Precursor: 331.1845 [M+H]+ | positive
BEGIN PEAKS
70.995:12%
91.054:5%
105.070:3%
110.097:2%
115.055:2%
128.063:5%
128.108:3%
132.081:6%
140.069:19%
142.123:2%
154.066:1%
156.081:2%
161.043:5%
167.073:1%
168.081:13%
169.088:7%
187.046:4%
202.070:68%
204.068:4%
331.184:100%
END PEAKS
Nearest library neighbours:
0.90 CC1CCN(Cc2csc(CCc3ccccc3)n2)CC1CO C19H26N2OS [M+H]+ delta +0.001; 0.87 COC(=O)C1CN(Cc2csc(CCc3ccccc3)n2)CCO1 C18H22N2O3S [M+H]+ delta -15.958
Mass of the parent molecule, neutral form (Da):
330.1766
Formulas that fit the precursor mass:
C14H29F2O4P (+0.2 ppm), C19H26N2OS (+1.9 ppm), C18H31ClOS (-3.6 ppm); 38 CHNOPSFCl formulas within 10 ppm
Based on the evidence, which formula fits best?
C19H26N2OS
Assign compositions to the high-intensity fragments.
202.070 C12H12NS+, 187.046 C11H9NS+, 128.108 C7H14NO+, 105.070 C8H9+, 91.054 C7H7+
Which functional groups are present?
alcohol, tertiary amine, benzene ring, piperidine, thiazole
In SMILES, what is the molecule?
CC1CC(CO)CN(Cc2csc(CCc3ccccc3)n2)C1
What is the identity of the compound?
(5-methyl-1-{[2-(2-phenylethyl)-1,3-thiazol-4-yl]methyl}piperidin-3-yl)methanol
Which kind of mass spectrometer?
Bruker timsTOF Pro 2
Energy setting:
stepped 20/40/60 eV
Collision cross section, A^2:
175.0
